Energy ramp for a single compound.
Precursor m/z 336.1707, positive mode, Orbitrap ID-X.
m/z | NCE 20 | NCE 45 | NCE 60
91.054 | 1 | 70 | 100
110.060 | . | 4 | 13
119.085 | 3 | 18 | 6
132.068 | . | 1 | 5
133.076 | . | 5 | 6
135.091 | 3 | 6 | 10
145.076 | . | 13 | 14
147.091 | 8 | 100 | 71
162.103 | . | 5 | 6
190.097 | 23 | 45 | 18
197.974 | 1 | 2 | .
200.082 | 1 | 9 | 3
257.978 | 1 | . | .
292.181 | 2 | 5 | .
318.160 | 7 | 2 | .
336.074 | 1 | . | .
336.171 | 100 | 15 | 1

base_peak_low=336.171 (C20H22N3O2+); base_peak_high=91.054 (C7H7+)
adduct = [M+H]+
fragments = 190.097 C10H12N3O+; 147.091 C9H11N2+; 145.076 C9H9N2+; 119.085 C9H11+; 91.054 C7H7+
formula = C20H21N3O2
smiles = Cc1nc2ccc(C)cn2c(=O)c1NC(=O)C(CC)c1ccccc1
